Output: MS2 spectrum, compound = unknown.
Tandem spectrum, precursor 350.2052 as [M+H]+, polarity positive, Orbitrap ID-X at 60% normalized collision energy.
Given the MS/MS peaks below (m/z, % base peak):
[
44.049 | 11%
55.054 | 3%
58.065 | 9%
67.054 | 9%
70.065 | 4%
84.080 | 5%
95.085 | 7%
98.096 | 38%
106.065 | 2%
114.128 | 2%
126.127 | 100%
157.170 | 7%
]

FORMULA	C16H26F3N3O2
SMILES	CN(CCC1CCCCN1C)C(=O)C1CCC(C(F)(F)F)NC1=O
